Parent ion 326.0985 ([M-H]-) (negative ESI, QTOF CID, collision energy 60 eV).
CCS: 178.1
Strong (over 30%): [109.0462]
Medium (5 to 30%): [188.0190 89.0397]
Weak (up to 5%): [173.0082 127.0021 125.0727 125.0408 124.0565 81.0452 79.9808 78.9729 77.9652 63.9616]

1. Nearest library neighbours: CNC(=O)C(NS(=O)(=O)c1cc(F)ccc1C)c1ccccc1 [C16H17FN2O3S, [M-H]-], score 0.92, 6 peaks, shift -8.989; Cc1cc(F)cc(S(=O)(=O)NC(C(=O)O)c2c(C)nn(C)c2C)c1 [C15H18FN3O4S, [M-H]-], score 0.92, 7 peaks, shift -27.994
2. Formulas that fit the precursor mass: C14H18FN3O3S (+1.5 ppm), C11H23Cl2N5S (+2.0 ppm), C13H21Cl2F2N3 (-7.0 ppm), C7H18F4N5O3P (-7.8 ppm); 56 CHNOPSFCl formulas within 10 ppm
3. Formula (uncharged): C14H18FN3O3S
4. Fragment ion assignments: 188.0190 C7H7FNO2S-; 173.0082 C7H6FO2S-; 109.0462 C7H6F-; 89.0397 C7H5-; 79.9808 H2NO2S-
5. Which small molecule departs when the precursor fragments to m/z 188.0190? C7H10N2O
6. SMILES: Cc1cc(F)ccc1S(=O)(=O)NCc1coc(CN(C)C)n1
